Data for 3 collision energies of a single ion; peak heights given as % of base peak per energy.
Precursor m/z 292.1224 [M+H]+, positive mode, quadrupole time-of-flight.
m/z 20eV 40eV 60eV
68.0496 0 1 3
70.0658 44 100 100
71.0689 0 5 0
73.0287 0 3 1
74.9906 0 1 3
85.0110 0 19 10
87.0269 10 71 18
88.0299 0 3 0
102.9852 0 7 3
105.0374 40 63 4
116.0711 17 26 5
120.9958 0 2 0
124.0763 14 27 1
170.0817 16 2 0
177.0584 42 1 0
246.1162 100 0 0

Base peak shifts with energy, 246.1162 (C11H20NO3S+) first, then 70.0658 (C4H8N+) at the top of the ramp.
1. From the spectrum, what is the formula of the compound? C12H21NO5S
2. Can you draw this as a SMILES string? CC(C)CS(=O)(=O)CCC(=O)N1CCCC1C(=O)O
3. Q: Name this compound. (2R)-1-[3-(2-methylpropanesulfonyl)propanoyl]pyrrolidine-2-carboxylic acid
